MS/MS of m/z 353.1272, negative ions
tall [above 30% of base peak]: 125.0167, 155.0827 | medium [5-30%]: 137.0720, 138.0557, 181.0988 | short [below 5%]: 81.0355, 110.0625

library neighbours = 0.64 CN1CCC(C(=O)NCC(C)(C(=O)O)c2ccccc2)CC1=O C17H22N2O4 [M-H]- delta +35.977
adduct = [M+HCOO]-
formula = C16H21ClN2O2
smiles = N(C(=O)CNC(=O)C1CC1C)C(C)Cc1ccccc1Cl
name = N-[1-(2-chlorophenyl)propan-2-yl]-2-[(2-methylcyclopropyl)formamido]acetamide
instrument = Bruker timsTOF Pro 2
collision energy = 40 eV
ccs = 180.6
